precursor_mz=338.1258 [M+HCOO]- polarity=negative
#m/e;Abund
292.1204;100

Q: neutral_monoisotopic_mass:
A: 293.1277
Q: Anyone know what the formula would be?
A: C16H15N5O
Q: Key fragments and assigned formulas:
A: 292.1204 C16H14N5O-
Q: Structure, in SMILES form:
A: Cc1nccn1-c1ccc(CNC(=O)c2cccnc2)cn1
Q: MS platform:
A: Orbitrap ID-X
Q: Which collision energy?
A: 15% (normalized)
